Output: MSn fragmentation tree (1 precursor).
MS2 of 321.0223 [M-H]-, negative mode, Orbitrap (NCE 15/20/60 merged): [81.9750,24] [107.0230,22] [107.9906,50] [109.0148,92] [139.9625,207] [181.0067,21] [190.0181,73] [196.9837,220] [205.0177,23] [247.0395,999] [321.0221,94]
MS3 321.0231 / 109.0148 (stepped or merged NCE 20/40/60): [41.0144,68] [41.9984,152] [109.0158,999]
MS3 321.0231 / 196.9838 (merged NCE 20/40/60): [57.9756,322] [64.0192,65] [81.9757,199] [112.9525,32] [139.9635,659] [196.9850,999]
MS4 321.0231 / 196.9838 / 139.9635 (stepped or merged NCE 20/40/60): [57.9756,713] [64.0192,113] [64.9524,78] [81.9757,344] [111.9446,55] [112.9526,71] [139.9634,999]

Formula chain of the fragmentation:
C11H9N6O2S2-, minus C4H4N4O gives C7H5N2OS2-, minus C2H3NO gives C5H2NS2-
- Suggest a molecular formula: C11H10N6O2S2
- Structure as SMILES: Cn1c(SCC(=O)Nc2ncn[nH]2)nc2ccsc2c1=O
